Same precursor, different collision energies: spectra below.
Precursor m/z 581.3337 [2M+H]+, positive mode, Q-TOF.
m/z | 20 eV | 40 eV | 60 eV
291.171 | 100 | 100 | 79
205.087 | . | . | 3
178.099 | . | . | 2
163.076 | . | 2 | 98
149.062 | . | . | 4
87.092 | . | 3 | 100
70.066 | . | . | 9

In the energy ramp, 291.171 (C16H23N2O3+) starts as the base peak and 87.092 (C4H11N2+) ends as it.
formula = C16H22N2O3
name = 1-[(3R)-3-aminopyrrolidin-1-yl]-3-(3,4-dihydro-2H-1,5-benzodioxepin-7-yl)propan-1-one
smiles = NC1CCN(C(=O)CCc2ccc3c(c2)OCCCO3)C1
